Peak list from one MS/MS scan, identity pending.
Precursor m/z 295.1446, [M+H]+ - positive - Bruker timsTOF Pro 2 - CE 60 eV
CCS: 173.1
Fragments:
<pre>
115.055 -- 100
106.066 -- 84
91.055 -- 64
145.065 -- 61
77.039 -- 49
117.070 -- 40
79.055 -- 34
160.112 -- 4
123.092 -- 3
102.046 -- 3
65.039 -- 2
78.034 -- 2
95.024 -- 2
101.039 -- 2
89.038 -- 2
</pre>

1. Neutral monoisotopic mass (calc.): 294.1368
2. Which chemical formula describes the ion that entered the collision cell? C18H19N2O2+
3. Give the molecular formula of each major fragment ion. 160.112 C11H14N+, 145.065 C10H9O+, 123.092 C7H11N2+, 117.070 C9H9+, 115.055 C9H7+, 106.066 C7H8N+, 91.055 C7H7+, 77.039 C6H5+
4. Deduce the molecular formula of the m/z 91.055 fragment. C7H7+
5. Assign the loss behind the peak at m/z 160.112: C7H5NO2
6. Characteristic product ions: 77.039 = phenyl
7. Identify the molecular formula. C18H18N2O2
8. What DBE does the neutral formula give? 11
9. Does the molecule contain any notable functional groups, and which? amide; benzene ring; pyridine; furan
10. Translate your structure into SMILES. Cc1ccnc(CNC(=O)Cc2coc3cc(C)ccc23)c1
